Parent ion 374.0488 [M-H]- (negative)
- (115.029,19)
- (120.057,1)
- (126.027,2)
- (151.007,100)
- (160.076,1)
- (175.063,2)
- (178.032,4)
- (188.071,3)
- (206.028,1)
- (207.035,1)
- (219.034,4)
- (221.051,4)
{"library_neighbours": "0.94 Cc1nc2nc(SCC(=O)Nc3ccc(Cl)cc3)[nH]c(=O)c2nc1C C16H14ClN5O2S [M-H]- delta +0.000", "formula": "C16H14ClN5O2S", "precursor_ion": "C16H13ClN5O2S-", "fragments": "221.051 C9H9N4OS-; 219.034 C9H7N4OS-", "rdbe": "12", "groups": "amide; thioether; benzene ring; pyrimidine; aryl chloride", "smiles": "Cc1nc2nc(SCC(=O)Nc3cccc(Cl)c3)[nH]c(=O)c2nc1C", "instrument": "Bruker timsTOF Pro 2", "collision_energy": "60 eV", "ccs": "188.8"}
